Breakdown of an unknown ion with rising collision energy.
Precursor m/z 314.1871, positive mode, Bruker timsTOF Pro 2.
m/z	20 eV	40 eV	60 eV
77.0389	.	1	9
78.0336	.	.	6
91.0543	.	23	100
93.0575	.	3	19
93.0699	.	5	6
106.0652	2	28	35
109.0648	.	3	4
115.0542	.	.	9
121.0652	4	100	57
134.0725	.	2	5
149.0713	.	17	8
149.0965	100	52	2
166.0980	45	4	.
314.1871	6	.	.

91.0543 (C7H7+) becomes the base peak at high energy, while 149.0965 (C10H13O+) holds that role at low energy.
So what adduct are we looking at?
[M+H]+
Assign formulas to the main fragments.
166.0980 C8H12N3O+; 149.0965 C10H13O+; 149.0713 C8H9N2O+; 106.0652 C7H8N+; 93.0575 C6H7N+; 91.0543 C7H7+
Which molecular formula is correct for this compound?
C18H23N3O2
Q: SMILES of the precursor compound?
COc1ccccc1C(C)(C)NC(=O)NCCc1cccnc1
